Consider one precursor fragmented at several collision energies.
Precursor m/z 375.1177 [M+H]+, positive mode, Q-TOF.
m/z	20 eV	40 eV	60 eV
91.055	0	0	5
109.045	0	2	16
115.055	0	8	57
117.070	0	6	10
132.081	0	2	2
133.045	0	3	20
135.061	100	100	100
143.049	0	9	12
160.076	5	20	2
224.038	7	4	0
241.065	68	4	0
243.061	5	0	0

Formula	C19H19FN2O3S
Smiles	NS(=O)(=O)c1cc(C(=O)NC2CCc3cc(F)ccc32)cc2c1CCC2
Name	N-(5-fluoro-2,3-dihydro-1H-inden-1-yl)-7-sulfamoyl-2,3-dihydro-1H-indene-5-carboxamide
